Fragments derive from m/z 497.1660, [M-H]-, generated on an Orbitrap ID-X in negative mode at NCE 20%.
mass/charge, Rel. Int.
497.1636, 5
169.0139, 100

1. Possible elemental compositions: C23H30O12 (-0.9 ppm), C20H31ClN8OS2 (-3.6 ppm), C17H34ClF2N2O8P (+4.7 ppm); 198 CHNOPSFCl formulas within 5 ppm
2. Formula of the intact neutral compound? C23H30O12
3. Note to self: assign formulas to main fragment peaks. 169.0139 C7H5O5-
4. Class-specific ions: 169.0139 = gallate
5. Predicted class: Saccharolipids
6. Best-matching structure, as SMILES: CC(C)(O)C1CC=C(C(=O)OCC2OC(Oc3c(O)cc(C(=O)O)cc3O)C(O)C(O)C2O)CC1
7. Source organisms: Eucalyptus globulus
